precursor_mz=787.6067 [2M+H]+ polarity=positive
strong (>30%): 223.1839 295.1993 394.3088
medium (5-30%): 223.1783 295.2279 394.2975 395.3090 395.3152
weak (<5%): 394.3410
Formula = C22H39N3O3
Smiles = CC1CCN(C2CCC(NC(=O)N3CCCC3C3COCCC3O)CC2)CC1
Name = 2-(4-hydroxyoxan-3-yl)-N-[4-(4-methylpiperidin-1-yl)cyclohexyl]pyrrolidine-1-carboxamide
Instrument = Bruker timsTOF Pro 2
Collision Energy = 20/40/60 eV combined
Ccs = 291.8
